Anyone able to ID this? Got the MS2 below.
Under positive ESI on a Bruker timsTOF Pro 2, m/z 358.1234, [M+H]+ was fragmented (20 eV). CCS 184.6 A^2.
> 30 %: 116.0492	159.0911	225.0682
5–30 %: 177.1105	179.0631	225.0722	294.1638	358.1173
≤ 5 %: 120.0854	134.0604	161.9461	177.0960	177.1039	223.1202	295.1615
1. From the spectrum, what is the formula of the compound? C18H19N3O3S
2. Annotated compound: 2-[N-methyl(4-cyanophenyl)methanesulfonamido]-N-(2-methylphenyl)acetamide
3. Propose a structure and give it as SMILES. Cc1ccccc1NC(=O)CN(C)S(=O)(=O)Cc1ccc(C#N)cc1
